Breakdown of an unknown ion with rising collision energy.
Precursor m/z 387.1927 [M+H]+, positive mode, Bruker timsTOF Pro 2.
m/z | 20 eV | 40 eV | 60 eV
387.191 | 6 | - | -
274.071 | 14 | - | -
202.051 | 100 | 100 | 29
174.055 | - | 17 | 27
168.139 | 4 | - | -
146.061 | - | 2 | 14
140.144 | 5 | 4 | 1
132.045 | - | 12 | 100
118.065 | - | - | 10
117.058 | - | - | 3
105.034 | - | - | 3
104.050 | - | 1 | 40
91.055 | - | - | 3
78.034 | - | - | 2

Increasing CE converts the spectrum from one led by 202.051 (C11H8NO3+) to one led by 132.045 (C8H6NO+).
Fragments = 274.071 C14H12NO5+; 202.051 C11H8NO3+; 174.055 C10H8NO2+; 146.061 C9H8NO+; 132.045 C8H6NO+; 118.065 C8H8N+; 104.050 C7H6N+
Formula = C21H26N2O5
Smiles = CC(OC(=O)c1cccc(N2C(=O)CCC2=O)c1)C(=O)NCC1CCCCC1
